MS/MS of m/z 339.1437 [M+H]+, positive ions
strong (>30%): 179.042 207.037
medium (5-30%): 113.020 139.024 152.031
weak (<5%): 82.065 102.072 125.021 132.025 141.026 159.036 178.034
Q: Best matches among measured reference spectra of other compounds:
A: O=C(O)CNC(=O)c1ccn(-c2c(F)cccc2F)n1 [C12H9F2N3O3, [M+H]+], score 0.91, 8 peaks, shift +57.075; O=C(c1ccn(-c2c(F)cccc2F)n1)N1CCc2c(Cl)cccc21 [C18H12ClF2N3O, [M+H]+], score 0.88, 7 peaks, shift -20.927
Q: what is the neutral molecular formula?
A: C16H17F3N4O
Q: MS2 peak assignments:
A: 207.037 C10H5F2N2O+, 179.042 C9H5F2N2+, 113.020 C6H3F2+
Q: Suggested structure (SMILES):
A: C1C(F)CC(CNC)N1C(=O)c1ccn(-c2c(F)cccc2F)n1
Q: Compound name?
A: {[(2S,4S)-1-[1-(2,6-difluorophenyl)-1H-pyrazole-3-carbonyl]-4-fluoropyrrolidin-2-yl]methyl}(methyl)amine
Q: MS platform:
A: Bruker timsTOF Pro 2
Q: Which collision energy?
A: 60 eV
Q: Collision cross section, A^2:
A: 178.8
